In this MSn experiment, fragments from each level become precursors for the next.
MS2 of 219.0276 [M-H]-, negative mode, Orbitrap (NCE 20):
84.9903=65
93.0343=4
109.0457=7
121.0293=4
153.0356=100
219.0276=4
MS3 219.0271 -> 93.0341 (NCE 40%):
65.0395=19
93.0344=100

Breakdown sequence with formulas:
C9H6F3O3- -(C3HF3O2)-> C6H5O-
Neutral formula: C9H7F3O3
Structure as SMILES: O=C(O)c1ccc(COC(F)(F)F)cc1
Give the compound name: 4-[(TRIFLUOROMETHOXY)METHYL]BENZOIC ACID
